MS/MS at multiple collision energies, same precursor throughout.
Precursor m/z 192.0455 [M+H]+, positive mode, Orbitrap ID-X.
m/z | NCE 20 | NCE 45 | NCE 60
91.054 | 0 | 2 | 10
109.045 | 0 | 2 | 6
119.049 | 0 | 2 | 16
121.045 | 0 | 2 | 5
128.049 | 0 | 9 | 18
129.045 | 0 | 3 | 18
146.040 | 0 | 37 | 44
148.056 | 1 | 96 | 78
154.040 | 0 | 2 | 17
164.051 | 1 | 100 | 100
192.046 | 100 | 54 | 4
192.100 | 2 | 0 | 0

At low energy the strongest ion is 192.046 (C10H7FNO2+), but at high energy 164.051 (C9H7FNO+) outgrows it.
Question: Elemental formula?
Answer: C10H6FNO2
Question: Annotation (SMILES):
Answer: O=C(O)c1cnc2ccc(F)cc2c1
